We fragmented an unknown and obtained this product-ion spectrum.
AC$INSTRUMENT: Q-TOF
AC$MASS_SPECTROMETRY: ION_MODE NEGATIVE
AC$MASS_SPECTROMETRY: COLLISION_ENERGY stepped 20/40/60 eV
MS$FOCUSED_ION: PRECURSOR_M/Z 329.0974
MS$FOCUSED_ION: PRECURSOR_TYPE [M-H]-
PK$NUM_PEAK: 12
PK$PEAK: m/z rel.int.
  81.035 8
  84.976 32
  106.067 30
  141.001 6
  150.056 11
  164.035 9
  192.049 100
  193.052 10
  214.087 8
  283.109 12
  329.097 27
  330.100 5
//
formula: C17H18N2O3S
smiles: Cc1cccc(NC(=O)C2CSCN2C(=O)c2occc2C)c1
name: 3-(3-methylfuran-2-carbonyl)-N-(3-methylphenyl)-1,3-thiazolidine-4-carboxamide
